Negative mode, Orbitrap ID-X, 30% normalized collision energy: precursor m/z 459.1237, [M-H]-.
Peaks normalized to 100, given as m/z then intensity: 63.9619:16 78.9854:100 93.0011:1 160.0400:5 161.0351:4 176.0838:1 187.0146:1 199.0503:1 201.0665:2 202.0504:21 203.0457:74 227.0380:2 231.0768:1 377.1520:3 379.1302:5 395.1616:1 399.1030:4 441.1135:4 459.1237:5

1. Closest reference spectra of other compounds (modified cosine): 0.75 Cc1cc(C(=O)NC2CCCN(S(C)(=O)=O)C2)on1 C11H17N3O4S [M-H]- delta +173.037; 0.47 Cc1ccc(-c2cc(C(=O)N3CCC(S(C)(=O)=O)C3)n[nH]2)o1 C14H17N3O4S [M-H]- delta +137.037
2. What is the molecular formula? C22H24N2O7S
3. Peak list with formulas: 379.1302 C21H19N2O5-, 203.0457 C10H7N2O3-, 202.0504 C11H8NO3-, 160.0400 C9H6NO2-, 63.9619 O2S-
4. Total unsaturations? 12
5. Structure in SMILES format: CCOc1cc(C(CS(C)(=O)=O)N2C(=O)c3cccc(NC(C)=O)c3C2=O)ccc1OC
6. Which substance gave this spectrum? Apremilast
